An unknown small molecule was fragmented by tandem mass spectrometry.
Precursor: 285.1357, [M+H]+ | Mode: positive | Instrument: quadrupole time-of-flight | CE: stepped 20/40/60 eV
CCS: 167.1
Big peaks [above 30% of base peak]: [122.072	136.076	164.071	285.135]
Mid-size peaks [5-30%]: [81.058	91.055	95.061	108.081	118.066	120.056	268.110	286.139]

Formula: C15H16N4O2
Smiles: Cn1ccc(-c2noc(-c3noc4c3CCCCC4)n2)c1
